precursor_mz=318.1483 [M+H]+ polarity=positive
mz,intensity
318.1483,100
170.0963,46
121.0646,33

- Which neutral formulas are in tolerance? C11H17F2N7O2 (-0.5 ppm), C11H25F2N3OS2 (+1.0 ppm), C21H19NO2 (-1.8 ppm), C8H18F3N7O3 (-4.1 ppm), C15H25Cl2N3 (-4.8 ppm); 20 CHNOPSFCl formulas within 5 ppm
- Write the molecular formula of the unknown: C21H19NO2
- Precursor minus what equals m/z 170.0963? C9H8O2
- Substructure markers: 121.0646 = methoxybenzyl
- Structure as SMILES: COc1ccc(CC(=O)N(c2ccccc2)c2ccccc2)cc1
- Which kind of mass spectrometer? Orbitrap ID-X
- Collision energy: NCE 20
